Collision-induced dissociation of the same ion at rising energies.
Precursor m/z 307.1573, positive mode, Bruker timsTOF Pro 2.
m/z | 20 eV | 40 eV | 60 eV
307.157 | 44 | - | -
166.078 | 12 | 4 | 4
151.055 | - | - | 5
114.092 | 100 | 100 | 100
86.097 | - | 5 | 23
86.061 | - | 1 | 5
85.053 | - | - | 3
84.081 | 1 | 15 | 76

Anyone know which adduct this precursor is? [M+H]+. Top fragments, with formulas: 166.078 C8H9FN3+, 114.092 C6H12NO+, 86.097 C5H12N+, 84.081 C5H10N+. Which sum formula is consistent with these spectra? C15H19FN4O2. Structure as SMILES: CCN1CCOCC1C(=O)Nc1nc2cc(F)ccc2n1C.
